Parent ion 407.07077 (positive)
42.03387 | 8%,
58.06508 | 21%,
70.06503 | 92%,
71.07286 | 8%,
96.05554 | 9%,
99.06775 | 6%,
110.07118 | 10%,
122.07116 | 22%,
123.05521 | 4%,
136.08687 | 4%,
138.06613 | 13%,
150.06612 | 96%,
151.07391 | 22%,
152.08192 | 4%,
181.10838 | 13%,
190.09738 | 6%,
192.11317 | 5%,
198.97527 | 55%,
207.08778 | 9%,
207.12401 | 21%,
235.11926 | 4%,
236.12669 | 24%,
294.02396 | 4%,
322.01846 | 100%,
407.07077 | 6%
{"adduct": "[M+H]+", "formula": "C17H19BrN4O3", "fragments": "322.01846 C13H13BrN3O2+, 150.06612 C7H8N3O+, 70.06503 C4H8N+", "smiles": "O=C(Cn1cc(NC(=O)C(C)Oc2ccc(Br)cc2)cn1)NC1CC1", "instrument": "Orbitrap ID-X", "collision_energy": "NCE 30%"}
